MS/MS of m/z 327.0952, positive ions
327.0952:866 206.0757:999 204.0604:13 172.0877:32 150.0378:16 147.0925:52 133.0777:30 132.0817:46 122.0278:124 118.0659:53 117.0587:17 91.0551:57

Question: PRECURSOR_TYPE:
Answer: [M+H]+
Question: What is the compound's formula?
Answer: C13H18N4O2S2
Question: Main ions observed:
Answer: 206.0757 C10H12N3S+; 122.0278 C3H8NO2S+; 91.0551 C7H7+
Question: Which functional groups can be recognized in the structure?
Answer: sulfonamide; thioether; benzene ring
Question: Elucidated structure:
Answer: Cc1ccc(-c2nnc(SCCNS(C)(=O)=O)n2C)cc1
Question: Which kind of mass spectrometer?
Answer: Bruker timsTOF Pro 2
Question: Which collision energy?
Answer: stepped 20/40/60 eV
Question: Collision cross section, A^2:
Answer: 167.2
